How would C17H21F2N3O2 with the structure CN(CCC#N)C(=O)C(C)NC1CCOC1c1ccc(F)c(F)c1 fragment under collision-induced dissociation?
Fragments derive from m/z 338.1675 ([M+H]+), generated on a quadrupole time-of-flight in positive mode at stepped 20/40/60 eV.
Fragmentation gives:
127.036 100 C7H5F2+
154.047 12 C8H6F2N+
182.078 16 C10H10F2N+
183.062 20 C10H9F2O+
196.093 9 C11H12F2N+
226.104 38 C12H14F2NO+
308.158 12 C16H20F2N3O+
338.168 24 C17H22F2N3O2+
